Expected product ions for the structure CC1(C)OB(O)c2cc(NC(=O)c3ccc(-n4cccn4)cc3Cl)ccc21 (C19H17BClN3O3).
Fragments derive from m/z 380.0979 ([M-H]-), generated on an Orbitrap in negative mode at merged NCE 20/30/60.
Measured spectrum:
42.9992 (I=7) BO2-; 177.0222 (I=6) C9H6ClN2-; 201.0708 (I=4); 202.0676 (I=100) C10H9BNO3-; 380.0965 (I=96) C19H16BClN3O3-
